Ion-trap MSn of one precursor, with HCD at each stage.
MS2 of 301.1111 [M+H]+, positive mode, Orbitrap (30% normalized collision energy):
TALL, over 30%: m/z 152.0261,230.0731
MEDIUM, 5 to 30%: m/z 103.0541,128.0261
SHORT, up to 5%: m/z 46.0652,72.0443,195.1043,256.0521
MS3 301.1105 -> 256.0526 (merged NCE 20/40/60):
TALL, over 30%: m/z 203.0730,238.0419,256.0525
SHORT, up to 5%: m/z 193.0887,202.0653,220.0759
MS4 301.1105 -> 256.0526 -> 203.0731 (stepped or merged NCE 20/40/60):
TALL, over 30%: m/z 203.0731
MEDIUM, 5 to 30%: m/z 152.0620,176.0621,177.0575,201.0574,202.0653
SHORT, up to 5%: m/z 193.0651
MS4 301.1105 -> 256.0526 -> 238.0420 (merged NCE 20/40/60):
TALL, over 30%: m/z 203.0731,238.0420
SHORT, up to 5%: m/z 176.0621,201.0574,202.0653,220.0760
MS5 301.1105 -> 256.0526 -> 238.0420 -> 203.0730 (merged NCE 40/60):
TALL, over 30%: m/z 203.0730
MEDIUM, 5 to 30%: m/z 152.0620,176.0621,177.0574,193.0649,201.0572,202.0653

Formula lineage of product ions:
C17H18ClN2O+ -(C2H7N)-> C15H11ClNO+ -(H2O)-> C15H9ClN+ -(Cl)-> C15H9N+
- Assigned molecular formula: C17H17ClN2O
- Assigned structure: CCN=C1Nc2ccc(Cl)cc2C(C)(c2ccccc2)O1
